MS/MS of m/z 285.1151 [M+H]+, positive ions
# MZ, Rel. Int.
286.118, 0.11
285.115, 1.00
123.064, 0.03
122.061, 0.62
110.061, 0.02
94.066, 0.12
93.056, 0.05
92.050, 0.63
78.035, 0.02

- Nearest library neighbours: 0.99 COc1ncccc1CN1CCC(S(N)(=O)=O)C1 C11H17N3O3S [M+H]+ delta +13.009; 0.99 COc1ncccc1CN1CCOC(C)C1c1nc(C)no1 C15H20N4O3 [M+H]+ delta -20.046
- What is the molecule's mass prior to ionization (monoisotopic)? 284.1073
- Formula: C15H13FN4O
- SMILES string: COc1ncccc1CNc1ncnc2c(F)cccc12
- Instrument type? Bruker timsTOF Pro 2
- Collision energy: 20/40/60 eV combined
- Collision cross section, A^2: 162.6
